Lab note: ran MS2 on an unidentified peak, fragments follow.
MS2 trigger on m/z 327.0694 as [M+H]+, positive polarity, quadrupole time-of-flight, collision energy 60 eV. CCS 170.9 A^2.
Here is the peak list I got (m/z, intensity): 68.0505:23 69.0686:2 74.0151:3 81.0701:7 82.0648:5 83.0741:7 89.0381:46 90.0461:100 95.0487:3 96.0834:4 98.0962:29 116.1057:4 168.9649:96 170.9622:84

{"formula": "C14H19BrN2O2", "name": "N-[(4-bromophenyl)methyl]-3-(1-hydroxyethyl)pyrrolidine-1-carboxamide", "smiles": "CC(O)C1CCN(C(=O)NCc2ccc(Br)cc2)C1"}
